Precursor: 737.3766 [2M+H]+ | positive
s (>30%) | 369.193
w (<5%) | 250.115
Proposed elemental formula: C20H24N4O3. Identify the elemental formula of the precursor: C40H49N8O6+. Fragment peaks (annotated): 369.193 C20H25N4O3+. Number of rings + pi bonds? 11. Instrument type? Bruker timsTOF Pro 2. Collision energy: 20 eV. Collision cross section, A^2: 277.3.
